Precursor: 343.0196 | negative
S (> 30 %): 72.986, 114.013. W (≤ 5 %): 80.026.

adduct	[M-H]-
formula	C13H14Cl2N4OS
fragments	114.013 C3H4N3S-
smiles	Cc1nnc(NC(=O)NC(C)(C)c2ccc(Cl)c(Cl)c2)s1
instrument	Bruker timsTOF Pro 2
collision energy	60 eV
ccs	183.2
